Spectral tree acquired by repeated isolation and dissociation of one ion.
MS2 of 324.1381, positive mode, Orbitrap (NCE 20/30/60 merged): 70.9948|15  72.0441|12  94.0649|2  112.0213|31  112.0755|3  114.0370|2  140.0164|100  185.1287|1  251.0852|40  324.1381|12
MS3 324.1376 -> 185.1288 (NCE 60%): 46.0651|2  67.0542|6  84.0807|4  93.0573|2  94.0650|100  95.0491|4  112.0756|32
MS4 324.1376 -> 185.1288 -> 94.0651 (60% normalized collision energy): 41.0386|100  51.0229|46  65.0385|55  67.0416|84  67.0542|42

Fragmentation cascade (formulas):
C15H22N3O3S+ -(C6H5NOS)-> C9H17N2O2+ -(C3H9NO2)-> C6H8N+
Question: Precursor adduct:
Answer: [M+H]+
Question: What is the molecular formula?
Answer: C15H21N3O3S
Question: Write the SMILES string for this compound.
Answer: Cc1nc(C)c(C(=O)N2C(C(=O)N(C)C)CC3OCCC32)s1
